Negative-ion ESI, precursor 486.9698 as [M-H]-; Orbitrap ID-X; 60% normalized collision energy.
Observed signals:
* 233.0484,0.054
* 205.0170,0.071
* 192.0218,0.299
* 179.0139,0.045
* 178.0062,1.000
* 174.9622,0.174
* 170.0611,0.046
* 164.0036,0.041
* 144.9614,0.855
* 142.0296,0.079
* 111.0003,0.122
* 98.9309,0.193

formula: C19H15Cl3N2O5S
groups: carboxylic acid, aniline nitrogen, sulfonamide, benzene ring, piperazine, furan, aryl chloride
smiles: c1(N2CCN(S(=O)(=O)c3c(Cl)cccc3Cl)CC2)ccc2oc(C(=O)O)cc2c1Cl
name: Vonafexor
